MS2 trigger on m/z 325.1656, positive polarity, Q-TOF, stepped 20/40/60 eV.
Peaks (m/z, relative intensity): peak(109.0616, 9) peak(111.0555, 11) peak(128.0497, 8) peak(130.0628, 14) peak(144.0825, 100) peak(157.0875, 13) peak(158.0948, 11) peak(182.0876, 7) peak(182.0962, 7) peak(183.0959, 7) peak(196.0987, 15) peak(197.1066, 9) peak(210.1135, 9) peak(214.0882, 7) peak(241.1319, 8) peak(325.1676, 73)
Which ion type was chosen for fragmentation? [M+H]+. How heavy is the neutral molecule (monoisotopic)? 324.1586. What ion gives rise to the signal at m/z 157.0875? C11H11N+. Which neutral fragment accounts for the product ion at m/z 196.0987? C5H9N2O2. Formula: C18H20N4O2. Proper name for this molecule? (3R,5R)-5-(3-methyl-1,2,4-oxadiazol-5-yl)-1-[(2-methylquinolin-4-yl)methyl]pyrrolidin-3-ol. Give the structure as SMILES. Cc1cc(CN2CC(O)CC2c2nc(C)no2)c2ccccc2n1.
